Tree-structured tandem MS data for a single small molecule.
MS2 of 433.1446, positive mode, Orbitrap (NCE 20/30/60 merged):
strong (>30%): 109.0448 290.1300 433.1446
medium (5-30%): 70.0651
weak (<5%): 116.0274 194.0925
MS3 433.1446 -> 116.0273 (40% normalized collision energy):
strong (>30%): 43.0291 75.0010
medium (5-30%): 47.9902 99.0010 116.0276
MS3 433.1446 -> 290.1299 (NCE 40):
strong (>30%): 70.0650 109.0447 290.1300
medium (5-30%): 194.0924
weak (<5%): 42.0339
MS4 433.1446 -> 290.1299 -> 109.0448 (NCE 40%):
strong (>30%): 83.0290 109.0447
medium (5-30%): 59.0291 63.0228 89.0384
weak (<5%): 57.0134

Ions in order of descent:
C19H22FN6O3S+ -(C16H16FN3O3)-> C3H6N3S+
C19H22FN6O3S+ -(C4H5N3OS)-> C15H17FN3O2+ -(C8H11N3O2)-> C7H6F+
{"adduct": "[M+H]+", "formula": "C19H21FN6O3S", "smiles": "C1(=O)NC2(CCN(CC(=O)Nc3nnc(C)s3)CC2)C(=O)N1Cc1ccc(F)cc1"}
